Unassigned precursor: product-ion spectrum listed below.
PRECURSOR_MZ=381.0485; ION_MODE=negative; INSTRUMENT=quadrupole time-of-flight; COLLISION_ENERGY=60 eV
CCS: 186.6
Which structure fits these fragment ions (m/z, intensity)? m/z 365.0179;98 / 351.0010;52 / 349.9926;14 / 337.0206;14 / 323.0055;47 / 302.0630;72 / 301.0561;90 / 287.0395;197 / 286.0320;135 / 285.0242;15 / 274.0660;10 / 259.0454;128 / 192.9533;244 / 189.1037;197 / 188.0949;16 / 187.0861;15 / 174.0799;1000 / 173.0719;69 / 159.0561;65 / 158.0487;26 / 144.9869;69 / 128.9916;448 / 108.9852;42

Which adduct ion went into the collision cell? [M-H]-. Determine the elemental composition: C17H16ClFN2O3S. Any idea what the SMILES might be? CC1CC(=O)N(C)c2ccc(NS(=O)(=O)c3ccc(Cl)c(F)c3)cc21.
